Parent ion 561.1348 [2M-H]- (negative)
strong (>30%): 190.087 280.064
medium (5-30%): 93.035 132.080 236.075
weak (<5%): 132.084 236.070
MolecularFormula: C13H15NO4S
Resolved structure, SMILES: O=C(COc1ccccc1)NC1(C(=O)O)CCSC1
Instrument: Bruker timsTOF Pro 2
Collision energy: 40 eV
Collision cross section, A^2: 226.1
